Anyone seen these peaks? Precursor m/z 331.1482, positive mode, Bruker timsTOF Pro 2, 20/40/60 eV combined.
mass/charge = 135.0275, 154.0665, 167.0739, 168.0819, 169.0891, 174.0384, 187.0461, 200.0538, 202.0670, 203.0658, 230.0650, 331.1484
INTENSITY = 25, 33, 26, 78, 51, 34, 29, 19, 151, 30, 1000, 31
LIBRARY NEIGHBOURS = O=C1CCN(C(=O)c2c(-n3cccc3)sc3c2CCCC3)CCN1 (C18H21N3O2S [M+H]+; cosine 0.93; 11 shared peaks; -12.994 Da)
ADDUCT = [M+H]+
FORMULA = C18H22N2O2S
SMILES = O=C(c1c(-n2cccc2)sc2c1CCCC2)N1CCC(O)CC1
